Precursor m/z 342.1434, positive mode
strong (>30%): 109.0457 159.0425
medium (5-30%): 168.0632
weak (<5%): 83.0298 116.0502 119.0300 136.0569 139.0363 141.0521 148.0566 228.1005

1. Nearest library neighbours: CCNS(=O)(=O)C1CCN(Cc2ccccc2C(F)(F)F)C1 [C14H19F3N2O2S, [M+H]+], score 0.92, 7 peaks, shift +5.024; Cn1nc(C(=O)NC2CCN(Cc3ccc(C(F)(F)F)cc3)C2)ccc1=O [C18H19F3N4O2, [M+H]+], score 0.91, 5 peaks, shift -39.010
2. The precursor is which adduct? [M+H]+
3. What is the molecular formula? C16H18F3N3O2
4. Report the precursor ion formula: C16H19F3N3O2+
5. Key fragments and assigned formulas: 159.0425 C8H6F3+
6. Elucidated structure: Cn1cc(OC2CN(Cc3ccccc3C(F)(F)F)CC2O)cn1
7. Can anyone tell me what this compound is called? (3R,4R)-4-[(1-methyl-1H-pyrazol-4-yl)oxy]-1-{[2-(trifluoromethyl)phenyl]methyl}pyrrolidin-3-ol
8. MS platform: Bruker timsTOF Pro 2
9. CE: 60 eV
